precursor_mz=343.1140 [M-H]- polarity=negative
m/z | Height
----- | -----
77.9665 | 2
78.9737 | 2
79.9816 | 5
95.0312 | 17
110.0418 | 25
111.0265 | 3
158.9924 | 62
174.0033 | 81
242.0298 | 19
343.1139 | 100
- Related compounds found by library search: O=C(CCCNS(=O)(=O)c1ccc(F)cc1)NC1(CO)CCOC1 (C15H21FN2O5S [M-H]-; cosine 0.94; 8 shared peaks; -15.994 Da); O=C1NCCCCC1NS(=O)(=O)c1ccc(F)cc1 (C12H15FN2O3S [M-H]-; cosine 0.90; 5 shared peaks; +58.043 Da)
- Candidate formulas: C9H21ClN6O6 (+0.5 ppm), C15H18F6O2 (+0.5 ppm), C15H21FN2O4S (+1.9 ppm), C17H23Cl2FN2 (-2.8 ppm), C9H22Cl2N8O2 (-8.7 ppm); 82 CHNOPSFCl formulas within 10 ppm
- Anyone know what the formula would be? C15H21FN2O4S
- For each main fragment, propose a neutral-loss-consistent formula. 242.0298 C10H9FNO3S-; 174.0033 C6H5FNO2S-; 158.9924 C6H4FO2S-
- Number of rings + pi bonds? 6
- What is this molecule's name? 4-fluoro-N-[4-(2-methylmorpholin-4-yl)-4-oxobutyl]benzene-1-sulfonamide
- Connectivity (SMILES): CC1CN(C(=O)CCCNS(=O)(=O)c2ccc(F)cc2)CCO1
- Which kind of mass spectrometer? Bruker timsTOF Pro 2
- CE: 20/40/60 eV combined
- CCS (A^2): 177.4
